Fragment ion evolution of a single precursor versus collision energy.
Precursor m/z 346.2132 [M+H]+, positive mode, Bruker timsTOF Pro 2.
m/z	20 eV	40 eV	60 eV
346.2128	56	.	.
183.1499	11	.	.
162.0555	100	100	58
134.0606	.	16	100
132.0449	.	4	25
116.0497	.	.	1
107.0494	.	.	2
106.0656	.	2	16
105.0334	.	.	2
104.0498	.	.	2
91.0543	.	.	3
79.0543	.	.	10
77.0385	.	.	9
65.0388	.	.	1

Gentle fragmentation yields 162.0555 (C9H8NO2+) as the main ion, while stronger fragmentation makes 134.0606 (C8H8NO+) the main ion.
1. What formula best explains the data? C19H27N3O3
2. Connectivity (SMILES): CC1CN(C2CCOCC2)CCN1Cc1ccc2c(c1)NC(=O)CO2
3. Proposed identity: 6-{[(2S)-2-methyl-4-(oxan-4-yl)piperazin-1-yl]methyl}-3,4-dihydro-2H-1,4-benzoxazin-3-one
